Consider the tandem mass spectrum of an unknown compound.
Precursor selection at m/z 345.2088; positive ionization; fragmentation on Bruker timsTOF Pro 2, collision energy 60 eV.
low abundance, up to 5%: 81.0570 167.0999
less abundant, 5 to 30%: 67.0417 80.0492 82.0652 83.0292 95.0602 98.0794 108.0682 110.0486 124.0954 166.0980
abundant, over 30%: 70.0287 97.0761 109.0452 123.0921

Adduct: [M+H]+
Formula: C19H25FN4O
Smiles: Cc1nn(C)cc1C(C)NC(=O)N(Cc1ccc(F)cc1)CC1CC1
